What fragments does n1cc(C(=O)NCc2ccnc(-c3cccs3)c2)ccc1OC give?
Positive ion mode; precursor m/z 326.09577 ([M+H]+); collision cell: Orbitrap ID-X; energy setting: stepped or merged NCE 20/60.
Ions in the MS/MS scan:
mz,intensity,formula
80.04913,3,C5H6N+
95.01240,6,
108.04400,6,C6H6NO+
136.03893,46,C7H6NO2+
162.03681,10,C9H8NS+
174.03690,3,C10H8NS+
175.04476,7,C10H9NS+
189.04774,7,C10H9N2S+
190.05560,4,C10H10N2S+
326.09572,100,C17H16N3O2S+
